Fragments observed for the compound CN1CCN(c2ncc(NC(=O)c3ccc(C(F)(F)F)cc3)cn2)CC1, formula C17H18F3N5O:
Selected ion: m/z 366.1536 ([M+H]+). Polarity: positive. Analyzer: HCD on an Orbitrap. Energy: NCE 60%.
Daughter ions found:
mz | I(rel)
58.065 | 30.2
69.044 | 2.6
84.080 | 3.7
109.063 | 2.6
110.071 | 8.7
120.055 | 4.2
136.074 | 15.2
137.082 | 2.3
138.066 | 27.1
163.061 | 6.0
173.021 | 70.5
198.052 | 3.4
291.086 | 2.8
309.096 | 100.0
335.111 | 3.8
